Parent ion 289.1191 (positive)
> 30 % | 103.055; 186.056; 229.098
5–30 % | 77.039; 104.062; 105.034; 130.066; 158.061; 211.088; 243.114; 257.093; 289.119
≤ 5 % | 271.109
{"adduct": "[M+H]+", "candidate_formulas": "C8H16N8O2S (+0.5 ppm), C15H22ClFS (+1.2 ppm), C15H16N2O4 (+2.8 ppm), C15H16F4O (-6.6 ppm), C10H22F2N2OS2 (-8.1 ppm); 38 CHNOPSFCl formulas within 10 ppm", "formula": "C15H16N2O4", "fragments": "257.093 C14H13N2O3+; 243.114 C14H15N2O2+; 229.098 C13H13N2O2+; 211.088 C13H11N2O+; 186.056 C11H8NO2+; 158.061 C10H8NO+; 130.066 C9H8N+; 77.039 C6H5+", "smiles": "COC(=O)C(C)NC(=O)Cc1coc(-c2ccccc2)n1", "name": "methyl (2S)-2-[2-(2-phenyl-1,3-oxazol-4-yl)acetamido]propanoate", "instrument": "Bruker timsTOF Pro 2", "collision_energy": "stepped 20/40/60 eV", "ccs": "166.2"}
